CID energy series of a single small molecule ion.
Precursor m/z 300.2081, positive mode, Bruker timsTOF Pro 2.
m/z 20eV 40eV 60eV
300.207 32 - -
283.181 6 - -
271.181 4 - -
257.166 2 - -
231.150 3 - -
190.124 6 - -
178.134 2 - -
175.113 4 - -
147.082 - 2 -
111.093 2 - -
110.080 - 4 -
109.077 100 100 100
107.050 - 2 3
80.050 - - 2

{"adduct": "[M+H]+", "fragments": "109.077 C6H9N2+", "formula": "C18H25N3O", "smiles": "CCOc1ccc(C2CCCN2Cc2cc(C)nn2C)cc1"}
